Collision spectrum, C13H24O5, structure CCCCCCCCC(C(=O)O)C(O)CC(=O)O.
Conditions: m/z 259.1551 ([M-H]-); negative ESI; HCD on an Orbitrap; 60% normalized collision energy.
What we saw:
strong (>30%): 43.0186 41.0029 155.1441
medium (5-30%): 87.0085 59.0135 153.1284 171.1391
weak (<5%): 55.0186 151.1128
